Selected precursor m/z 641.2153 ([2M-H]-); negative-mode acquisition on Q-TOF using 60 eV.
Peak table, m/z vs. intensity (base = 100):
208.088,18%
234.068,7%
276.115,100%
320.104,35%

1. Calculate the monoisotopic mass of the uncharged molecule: 321.1113
2. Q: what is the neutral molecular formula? C18H15N3O3
3. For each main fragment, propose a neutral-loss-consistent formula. 320.104 C18H14N3O3-, 276.115 C17H14N3O-, 234.068 C14H8N3O-, 208.088 C13H10N3-
4. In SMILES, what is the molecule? O=C(O)C1CC1C(=O)Nc1cccc(-c2nc3ccccc3[nH]2)c1
